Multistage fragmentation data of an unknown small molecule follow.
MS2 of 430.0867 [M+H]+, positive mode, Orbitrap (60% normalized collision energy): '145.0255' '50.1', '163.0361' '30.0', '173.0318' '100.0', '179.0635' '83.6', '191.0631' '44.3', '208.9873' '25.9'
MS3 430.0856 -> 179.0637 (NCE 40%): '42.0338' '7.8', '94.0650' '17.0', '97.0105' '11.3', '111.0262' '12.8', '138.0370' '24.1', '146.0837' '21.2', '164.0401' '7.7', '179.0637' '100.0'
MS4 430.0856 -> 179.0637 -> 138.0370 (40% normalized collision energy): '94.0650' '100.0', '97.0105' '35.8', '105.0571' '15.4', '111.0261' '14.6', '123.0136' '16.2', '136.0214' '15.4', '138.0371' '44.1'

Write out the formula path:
C18H19F3N3O2S2+ -(C9H8F3NO2S)-> C9H11N2S+ -(C2H3N)-> C7H8NS+
Formula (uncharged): C18H18F3N3O2S2. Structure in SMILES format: Cc1nn(CCNS(=O)(=O)c2cccc(C(F)(F)F)c2)c(C)c1-c1ccsc1.
